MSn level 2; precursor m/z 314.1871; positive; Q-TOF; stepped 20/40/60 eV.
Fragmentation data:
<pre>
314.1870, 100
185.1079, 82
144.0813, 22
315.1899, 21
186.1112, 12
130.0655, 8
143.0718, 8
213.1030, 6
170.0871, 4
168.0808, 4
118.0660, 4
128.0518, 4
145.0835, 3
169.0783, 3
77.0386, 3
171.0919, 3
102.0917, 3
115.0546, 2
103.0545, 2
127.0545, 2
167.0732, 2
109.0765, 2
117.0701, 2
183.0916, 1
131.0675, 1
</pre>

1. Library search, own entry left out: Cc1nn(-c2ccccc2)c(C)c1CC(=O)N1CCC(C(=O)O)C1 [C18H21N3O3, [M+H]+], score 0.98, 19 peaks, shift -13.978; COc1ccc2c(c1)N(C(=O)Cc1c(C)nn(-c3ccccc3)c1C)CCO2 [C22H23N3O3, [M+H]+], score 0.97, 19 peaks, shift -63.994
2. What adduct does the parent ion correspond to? [M+H]+
3. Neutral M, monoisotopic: 313.1790
4. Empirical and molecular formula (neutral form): C18H23N3O2
5. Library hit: 2-(3,5-dimethyl-1-phenyl-1H-pyrazol-4-yl)-1-(3-methylmorpholin-4-yl)ethan-1-one
6. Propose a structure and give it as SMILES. Cc1nn(-c2ccccc2)c(C)c1CC(=O)N1CCOCC1C
